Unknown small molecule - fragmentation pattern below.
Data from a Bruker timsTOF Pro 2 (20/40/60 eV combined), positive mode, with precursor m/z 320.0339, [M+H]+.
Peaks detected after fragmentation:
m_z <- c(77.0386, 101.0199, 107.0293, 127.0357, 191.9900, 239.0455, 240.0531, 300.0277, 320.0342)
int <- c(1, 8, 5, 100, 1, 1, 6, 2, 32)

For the [M+H]+ case the neutral comes to 320.0339 - 1.0073 = 319.0266 Da.
formula_candidates=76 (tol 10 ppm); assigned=C11H11F2N3O2S2; error=+1.7 ppm; rdbe=7
Interpretation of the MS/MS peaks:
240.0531 C11H10F2N2S+, loss of H2NO2S
107.0293 C7H4F+, loss of C4H8FN3O2S2
Which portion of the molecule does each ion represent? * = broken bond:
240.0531 *c1cnc(N(C)Cc2ccc(F)c(F)c2)s1
It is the C11H11F2N3O2S2 compound drawn as CN(Cc1ccc(F)c(F)c1)c1ncc(S(N)(=O)=O)s1.
